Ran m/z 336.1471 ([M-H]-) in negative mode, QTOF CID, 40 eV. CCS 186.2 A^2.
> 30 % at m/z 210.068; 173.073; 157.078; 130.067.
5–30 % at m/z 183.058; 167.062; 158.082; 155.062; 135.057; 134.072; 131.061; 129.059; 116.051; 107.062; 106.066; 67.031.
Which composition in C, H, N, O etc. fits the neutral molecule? C18H19N5O2. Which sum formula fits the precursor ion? C18H18N5O2-. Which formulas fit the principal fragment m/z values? 210.068 C12H8N3O-; 183.058 C11H7N2O-; 173.073 C10H9N2O-; 167.062 C11H7N2-; 157.078 C10H9N2-; 134.072 C7H8N3-; 107.062 C6H7N2-; 106.066 C7H8N-. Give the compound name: N-[(1S,2R,3R)-3-hydroxy-2-(1H-pyrazol-1-yl)cyclobutyl]-1-(2-methylphenyl)-1H-pyrazole-4-carboxamide. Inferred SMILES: Cc1ccccc1-n1cc(C(=O)NC2CC(O)C2n2cccn2)cn1.
